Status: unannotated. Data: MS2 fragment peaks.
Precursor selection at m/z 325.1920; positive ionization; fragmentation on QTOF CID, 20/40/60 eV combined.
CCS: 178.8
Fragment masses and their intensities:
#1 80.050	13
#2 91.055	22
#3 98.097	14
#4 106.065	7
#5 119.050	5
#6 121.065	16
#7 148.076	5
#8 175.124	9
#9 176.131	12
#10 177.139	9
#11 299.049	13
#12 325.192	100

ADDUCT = [M+H]+
FORMULA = C20H24N2O2
SMILES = COc1ccccc1CC(=O)N1CCCCCC1c1ccncc1
NAME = 2-(2-methoxyphenyl)-1-[2-(pyridin-4-yl)azepan-1-yl]ethan-1-one
